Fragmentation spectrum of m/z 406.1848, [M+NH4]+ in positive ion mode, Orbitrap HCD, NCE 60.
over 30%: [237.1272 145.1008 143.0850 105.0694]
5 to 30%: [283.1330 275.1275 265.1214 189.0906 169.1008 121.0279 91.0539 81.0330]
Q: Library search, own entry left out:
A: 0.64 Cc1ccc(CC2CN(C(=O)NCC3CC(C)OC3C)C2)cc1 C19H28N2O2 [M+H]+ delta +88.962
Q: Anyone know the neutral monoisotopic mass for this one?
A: 388.1522
Q: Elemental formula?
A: C21H24O7
Q: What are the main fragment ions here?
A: 283.1330 C18H19O3+, 265.1214 C18H17O2+, 237.1272 C17H17O+, 169.1008 C13H13+, 145.1008 C11H13+, 143.0850 C11H11+, 121.0279 C7H5O2+, 105.0694 C8H9+
Q: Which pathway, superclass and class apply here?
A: Terpenoids; Diterpenoids; Colensane and Clerodane diterpenoids
Q: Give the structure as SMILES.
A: CC(=O)OC1CC2C(=O)OC(c3ccoc3)CC2(C)C2CC3CC(C(=O)O3)C12
Q: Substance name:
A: 8-epidiosbulbin E acetate
Q: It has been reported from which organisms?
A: Dioscorea bulbifera
